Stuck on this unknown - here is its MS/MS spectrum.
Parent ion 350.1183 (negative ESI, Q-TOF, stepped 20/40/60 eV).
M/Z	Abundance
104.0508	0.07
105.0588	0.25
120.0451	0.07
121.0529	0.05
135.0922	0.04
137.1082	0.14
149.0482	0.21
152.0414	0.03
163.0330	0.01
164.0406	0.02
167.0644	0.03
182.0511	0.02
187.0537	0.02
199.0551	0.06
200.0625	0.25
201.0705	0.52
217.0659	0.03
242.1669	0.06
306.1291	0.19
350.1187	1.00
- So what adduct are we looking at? [M-H]-
- Elemental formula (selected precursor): C16H20N3O4S-
- Molecular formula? C16H21N3O4S
- How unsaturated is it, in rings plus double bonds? 8
- Key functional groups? carboxylic acid, aniline nitrogen, sulfonamide, benzene ring, pyrazole
- Any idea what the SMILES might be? CCc1nn(C)c(CC)c1S(=O)(=O)N(C)c1ccc(C(=O)O)cc1
- Compound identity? 4-(N-methyl-3,5-diethyl-1-methyl-1H-pyrazole-4-sulfonamido)benzoic acid
